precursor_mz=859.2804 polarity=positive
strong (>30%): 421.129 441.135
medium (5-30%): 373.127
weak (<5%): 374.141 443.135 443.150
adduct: [2M+Na]+
formula: C20H20F2N4O4
fragments: 373.127 C19H18N4NaO3+
groups: amide; benzene ring; morpholine; pyrazole
smiles: Cc1oc(-c2cnn(C)c2)nc1C(=O)N1CCOC(c2cccc(OC(F)F)c2)C1
name: 2-[3-(difluoromethoxy)phenyl]-4-[5-methyl-2-(1-methyl-1H-pyrazol-4-yl)-1,3-oxazole-4-carbonyl]morpholine
instrument: Bruker timsTOF Pro 2
collision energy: 60 eV
ccs: 285.2
